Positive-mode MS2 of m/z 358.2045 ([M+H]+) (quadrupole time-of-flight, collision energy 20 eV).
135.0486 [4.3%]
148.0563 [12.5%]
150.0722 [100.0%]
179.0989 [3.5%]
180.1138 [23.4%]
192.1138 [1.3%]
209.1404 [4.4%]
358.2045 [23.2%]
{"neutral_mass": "357.1965", "formula": "C19H24FN5O", "smiles": "CN1C(=O)CC(CNC(c2cncc(F)c2)C2CC2)C1c1cnn(C)c1"}
